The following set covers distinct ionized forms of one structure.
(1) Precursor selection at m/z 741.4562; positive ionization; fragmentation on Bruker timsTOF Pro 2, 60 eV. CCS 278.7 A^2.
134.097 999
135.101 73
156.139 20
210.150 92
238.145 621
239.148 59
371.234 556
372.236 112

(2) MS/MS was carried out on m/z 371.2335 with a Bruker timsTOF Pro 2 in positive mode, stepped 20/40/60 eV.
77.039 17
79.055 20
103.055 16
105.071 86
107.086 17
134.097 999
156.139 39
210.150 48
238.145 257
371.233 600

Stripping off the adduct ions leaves 370.2245 from 741.4562 as [2M+H]+, 370.2262 from 371.2335 as [M+H]+.
Formula: C22H30N2O3
Fragments: from the [2M+H]+ precursor, 371.234 C22H31N2O3+, 238.145 C13H20NO3+, 210.150 C12H20NO2+, 134.097 C9H12N+
Smiles: Cc1cccc(N2CC(C(=O)N3CCC(C4CCOC4)CC3)CC2=O)c1C
